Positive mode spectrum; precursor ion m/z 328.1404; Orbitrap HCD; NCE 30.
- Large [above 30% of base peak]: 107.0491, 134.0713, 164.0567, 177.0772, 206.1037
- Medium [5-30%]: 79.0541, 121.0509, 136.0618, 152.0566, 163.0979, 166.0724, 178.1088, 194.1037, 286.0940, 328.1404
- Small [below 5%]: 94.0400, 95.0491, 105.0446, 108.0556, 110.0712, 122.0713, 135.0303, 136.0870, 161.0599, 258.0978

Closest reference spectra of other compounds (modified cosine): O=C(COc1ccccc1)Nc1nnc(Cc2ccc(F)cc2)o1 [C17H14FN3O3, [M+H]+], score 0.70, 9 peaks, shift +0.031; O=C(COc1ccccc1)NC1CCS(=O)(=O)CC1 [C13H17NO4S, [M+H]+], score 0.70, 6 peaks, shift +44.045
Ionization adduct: [M+H]+
Possible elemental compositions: C16H17N5O3 (0.0 ppm), C15H25Cl2F2N (-0.3 ppm), C8H18F5N5O3 (+0.4 ppm), C8H19ClFN9O2 (-0.9 ppm), C13H18FN5O4 (-3.5 ppm); 21 CHNOPSFCl formulas within 5 ppm
Which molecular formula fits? C16H17N5O3
Precursor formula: C16H18N5O3+
Peak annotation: 206.1037 C9H12N5O+; 194.1037 C8H12N5O+; 177.0772 C8H9N4O+; 166.0724 C6H8N5O+; 164.0567 C6H6N5O+; 136.0618 C5H6N5+; 107.0491 C7H7O+; 79.0541 C6H7+
Connectivity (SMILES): c1cnn(C(C)C)c1-c1nnc(NC(=O)COc2ccccc2)o1
